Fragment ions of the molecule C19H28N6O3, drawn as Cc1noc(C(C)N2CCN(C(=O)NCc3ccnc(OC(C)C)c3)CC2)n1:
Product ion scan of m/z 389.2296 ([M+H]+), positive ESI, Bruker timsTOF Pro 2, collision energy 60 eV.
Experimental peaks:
70.0656 | 6; 80.0500 | 5; 84.0689 | 9; 84.0813 | 25; 98.0845 | 8; 108.0449 | 3; 111.0923 | 3; 113.1079 | 100; 133.0402 | 3; 139.0875 | 17; 151.0512 | 13; 182.0925 | 3.
Collision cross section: 188.3
